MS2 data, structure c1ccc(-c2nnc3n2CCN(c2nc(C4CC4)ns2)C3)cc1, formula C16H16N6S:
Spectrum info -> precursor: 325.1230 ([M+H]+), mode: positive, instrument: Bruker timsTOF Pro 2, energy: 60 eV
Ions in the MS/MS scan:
77.039/12.7
100.022/3.2
101.017/5.0
104.050/100.0
119.060/2.0
146.072/2.8
158.072/5.0
159.079/3.0
172.088/6.1
199.098/2.3
226.109/4.4
